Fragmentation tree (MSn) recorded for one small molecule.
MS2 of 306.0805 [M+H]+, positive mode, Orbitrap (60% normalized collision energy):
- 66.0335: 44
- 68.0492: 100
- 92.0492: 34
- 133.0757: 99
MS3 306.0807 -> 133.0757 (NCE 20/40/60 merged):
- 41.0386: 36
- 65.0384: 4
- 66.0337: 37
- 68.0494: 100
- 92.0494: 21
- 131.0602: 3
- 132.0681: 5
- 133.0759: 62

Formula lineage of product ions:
C15H14ClFN3O+ -(C7H5ClFNO)-> C8H9N2+
- Chemical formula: C15H13ClFN3O
- Assigned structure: Cc1cc(C(=O)Nc2ccc(F)cc2Cl)nc(C2CC2)n1
